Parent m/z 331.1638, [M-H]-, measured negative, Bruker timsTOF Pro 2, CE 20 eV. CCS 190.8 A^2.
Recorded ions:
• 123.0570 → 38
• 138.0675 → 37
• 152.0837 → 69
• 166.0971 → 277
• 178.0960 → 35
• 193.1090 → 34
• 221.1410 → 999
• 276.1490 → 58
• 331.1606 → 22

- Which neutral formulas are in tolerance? C14H20N8O2 (+0.5 ppm), C21H26ClF (+1.1 ppm), C14H25FN4O2S (+8.6 ppm); 34 CHNOPSFCl formulas within 10 ppm
- MolecularFormula: C14H20N8O2
- Assigned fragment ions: 221.1410 C11H17N4O-; 166.0971 C8H12N3O-; 152.0837 C7H10N3O-; 138.0675 C6H8N3O-; 123.0570 C6H7N2O-
- Functional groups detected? amide; piperazine; pyrimidine
- SMILES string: CCOc1cc(C)nc(N2CCN(C(=O)Cn3cnnn3)CC2)n1
